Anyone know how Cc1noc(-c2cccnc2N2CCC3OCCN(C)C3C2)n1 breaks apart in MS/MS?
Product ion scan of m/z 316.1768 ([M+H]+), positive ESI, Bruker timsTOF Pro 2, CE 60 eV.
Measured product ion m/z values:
176.095  100% | 158.084  63% = C10H10N2+
157.076  29% = C10H9N2+ | 132.065  28%
119.061  25% = C7H7N2+ | 201.078  21% = C10H9N4O+
160.051  21% = C8H6N3O+ | 83.024  20% = C3H3N2O+
